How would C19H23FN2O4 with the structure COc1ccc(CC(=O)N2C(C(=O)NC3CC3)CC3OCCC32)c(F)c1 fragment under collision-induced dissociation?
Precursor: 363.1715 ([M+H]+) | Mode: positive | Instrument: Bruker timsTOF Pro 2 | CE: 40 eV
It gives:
intense (30-100%) | 112.076, 139.056
moderate (5-30%) | 94.066
faint (0-5%) | 197.130
Collision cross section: 182.1
